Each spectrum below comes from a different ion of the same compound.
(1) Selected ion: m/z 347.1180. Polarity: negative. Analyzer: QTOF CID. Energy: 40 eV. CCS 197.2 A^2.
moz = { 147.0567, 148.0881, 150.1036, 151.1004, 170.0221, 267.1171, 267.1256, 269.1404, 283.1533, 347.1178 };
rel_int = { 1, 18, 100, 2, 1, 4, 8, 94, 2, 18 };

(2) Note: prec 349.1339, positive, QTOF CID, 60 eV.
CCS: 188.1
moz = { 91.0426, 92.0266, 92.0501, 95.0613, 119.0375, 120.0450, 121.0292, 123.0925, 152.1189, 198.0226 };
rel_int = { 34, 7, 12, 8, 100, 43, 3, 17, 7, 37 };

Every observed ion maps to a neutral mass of 348.1253 from 347.1180 as [M-H]-, 348.1266 from 349.1339 as [M+H]+.
Formula: C16H20N4O3S
Fragments: from the [M+H]+ precursor, 198.0226 C8H8NO3S+, 123.0925 C7H11N2+, 120.0450 C7H6NO+, 92.0501 C6H6N+, 91.0426 C6H5N+
Smiles: CS(=O)(=O)Nc1ccc(C(=O)N2CCCC(c3ncc[nH]3)C2)cc1
Name: N-{4-[3-(1H-imidazol-2-yl)piperidine-1-carbonyl]phenyl}methanesulfonamide
